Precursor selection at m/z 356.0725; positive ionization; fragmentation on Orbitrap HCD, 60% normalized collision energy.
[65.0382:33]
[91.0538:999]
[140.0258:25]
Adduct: [M+H]+
Candidate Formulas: C9H17F4N3O3S2 (+1.3 ppm), C17H14ClN5S (-1.7 ppm), C12H11F2N7O2S (-3.0 ppm), C12H8F3N7O3 (+3.2 ppm), C13H17Cl2F2N3O2 (-3.8 ppm); 58 CHNOPSFCl formulas within 5 ppm
Formula: C17H14ClN5S
Fragments: 91.0538 C7H7+
Diagnostic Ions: 91.0538 = benzyl/tropylium
Smiles: Clc1cccc(N2C=Nn3c(nnc3SCc3ccccc3)C2)c1
